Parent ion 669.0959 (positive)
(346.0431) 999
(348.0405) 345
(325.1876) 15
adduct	[2M+Na]+
formula	C13H13ClF3NO3
instrument	Bruker timsTOF Pro 2
collision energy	40 eV
ccs	246.2
